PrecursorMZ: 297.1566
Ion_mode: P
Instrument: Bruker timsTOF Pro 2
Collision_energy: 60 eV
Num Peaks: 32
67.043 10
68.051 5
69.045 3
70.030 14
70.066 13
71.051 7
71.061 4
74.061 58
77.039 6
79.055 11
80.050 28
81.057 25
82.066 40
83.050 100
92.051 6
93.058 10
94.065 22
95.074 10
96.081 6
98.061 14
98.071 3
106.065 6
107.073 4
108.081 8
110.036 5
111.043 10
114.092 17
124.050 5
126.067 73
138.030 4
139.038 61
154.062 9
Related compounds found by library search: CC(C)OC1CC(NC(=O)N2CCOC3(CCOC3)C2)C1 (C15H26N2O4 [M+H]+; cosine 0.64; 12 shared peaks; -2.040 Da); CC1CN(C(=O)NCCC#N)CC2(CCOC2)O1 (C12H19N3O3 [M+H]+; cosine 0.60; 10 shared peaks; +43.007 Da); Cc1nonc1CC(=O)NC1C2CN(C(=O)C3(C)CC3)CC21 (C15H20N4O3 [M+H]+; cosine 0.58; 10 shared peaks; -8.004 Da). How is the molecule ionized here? [M+H]+. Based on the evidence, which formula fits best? C13H20N4O4. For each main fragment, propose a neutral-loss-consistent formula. 139.038 C7H7O3+; 126.067 C5H8N3O+; 83.050 C5H7O+. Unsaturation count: 6. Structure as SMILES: n1c(OC)c(NC(=O)N2CCOC3(CCOC3)C2)cn1C.
